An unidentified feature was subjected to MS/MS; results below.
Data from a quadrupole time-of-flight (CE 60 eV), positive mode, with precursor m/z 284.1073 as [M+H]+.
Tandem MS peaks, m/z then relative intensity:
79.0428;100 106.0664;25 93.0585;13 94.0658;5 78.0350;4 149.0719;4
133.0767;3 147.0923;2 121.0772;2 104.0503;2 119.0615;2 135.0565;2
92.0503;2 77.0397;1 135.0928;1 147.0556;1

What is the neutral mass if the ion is [M+H]+? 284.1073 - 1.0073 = 283.1000 Da.
Elemental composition C12H17N3O3S (+3.4 ppm, RDBE 6), picked from 30 formulas within 10 ppm.
Formulas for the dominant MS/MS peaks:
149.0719 C8H9N2O+, loss of C4H9NO2S
133.0767 C8H9N2+, loss of C4H9NO3S
94.0658 C6H8N+, loss of C6H10N2O3S
93.0585 C6H7N+, loss of C6H11N2O3S
79.0428 C5H5N+, loss of C7H13N2O3S
78.0350 C5H4N+, loss of C7H14N2O3S
Suggested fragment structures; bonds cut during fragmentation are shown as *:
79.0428 *c1ccncc1
78.0350 *c1ccncc1
Spectrum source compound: c1cc(C(=O)N2CCCN(S(C)(=O)=O)CC2)ccn1, C12H17N3O3S.
